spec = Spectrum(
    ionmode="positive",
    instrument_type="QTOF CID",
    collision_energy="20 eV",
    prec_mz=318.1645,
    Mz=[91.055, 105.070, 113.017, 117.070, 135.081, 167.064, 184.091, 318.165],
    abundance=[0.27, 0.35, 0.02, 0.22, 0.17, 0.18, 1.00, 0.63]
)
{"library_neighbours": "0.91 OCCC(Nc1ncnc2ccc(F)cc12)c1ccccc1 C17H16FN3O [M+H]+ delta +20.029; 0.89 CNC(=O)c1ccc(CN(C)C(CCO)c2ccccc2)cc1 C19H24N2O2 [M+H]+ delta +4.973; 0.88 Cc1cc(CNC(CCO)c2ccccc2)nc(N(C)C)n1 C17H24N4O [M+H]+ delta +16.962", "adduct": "[M+H]+", "formula": "C17H23N3OS", "precursor_ion": "C17H24N3OS+", "fragments": "184.091 C8H14N3S+, 167.064 C8H11N2S+, 135.081 C9H11O+, 117.070 C9H9+, 105.070 C8H9+, 91.055 C7H7+", "smiles": "s1ccnc1N1CCC(NC(CCO)c2ccccc2)CC1"}
